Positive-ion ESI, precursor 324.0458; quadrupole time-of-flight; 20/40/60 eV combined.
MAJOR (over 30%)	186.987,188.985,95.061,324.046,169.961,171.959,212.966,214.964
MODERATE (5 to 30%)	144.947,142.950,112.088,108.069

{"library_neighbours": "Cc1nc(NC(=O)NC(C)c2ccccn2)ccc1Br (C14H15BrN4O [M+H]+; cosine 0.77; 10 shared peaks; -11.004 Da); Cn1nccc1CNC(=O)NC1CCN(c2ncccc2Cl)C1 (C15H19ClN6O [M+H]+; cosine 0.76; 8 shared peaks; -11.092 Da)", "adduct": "[M+H]+", "formula": "C12H14BrN5O", "fragments": "186.987 C6H8BrN2+, 169.961 C6H5BrN+, 95.061 C5H7N2+", "name": "1-(5-bromo-6-methylpyridin-2-yl)-3-[2-(1H-pyrazol-4-yl)ethyl]urea", "smiles": "Cc1nc(NC(=O)NCCc2cn[nH]c2)ccc1Br"}
